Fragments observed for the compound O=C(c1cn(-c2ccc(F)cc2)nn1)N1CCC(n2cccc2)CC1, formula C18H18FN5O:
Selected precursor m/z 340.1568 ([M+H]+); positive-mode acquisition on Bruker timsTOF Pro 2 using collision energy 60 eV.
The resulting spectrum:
|mz|Int.|
|---:|---:|
|82.066|197|
|95.030|546|
|106.066|265|
|107.030|267|
|109.045|846|
|122.041|525|
|134.041|437|
|135.049|374|
|136.056|215|
|146.040|254|
|162.036|254|
|164.051|999|
CCS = 181.8
